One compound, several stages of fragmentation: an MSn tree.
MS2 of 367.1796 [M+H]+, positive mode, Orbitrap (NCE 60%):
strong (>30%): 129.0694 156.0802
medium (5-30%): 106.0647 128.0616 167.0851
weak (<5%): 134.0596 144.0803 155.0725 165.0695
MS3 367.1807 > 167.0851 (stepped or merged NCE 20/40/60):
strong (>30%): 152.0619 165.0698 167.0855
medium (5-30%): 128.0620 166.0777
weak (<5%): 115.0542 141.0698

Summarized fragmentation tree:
C25H23N2O+ -(C12H12N2O)-> C13H11+
formula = C25H22N2O
smiles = O=C(C(c1ccccc1)c1ccccc1)N1CCc2[nH]c3ccccc3c2C1
